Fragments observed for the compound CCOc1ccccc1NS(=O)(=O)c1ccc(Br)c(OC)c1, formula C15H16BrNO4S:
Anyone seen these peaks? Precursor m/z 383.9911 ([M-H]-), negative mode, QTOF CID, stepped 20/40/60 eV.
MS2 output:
m/z                     Relative intensity (%)  ion
=======================================================================
78.9193                 54                      Br-
154.9493                9                       C6H4Br-
169.9364                3                       C6H3BrO-
248.9223                37                      C7H6BrO3S-
275.9674                12
289.9837                8
354.9499                22                      C13H10BrNO4S-
354.9582                3
383.9911                100                     C15H15BrNO4S-
CCS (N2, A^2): 177.7
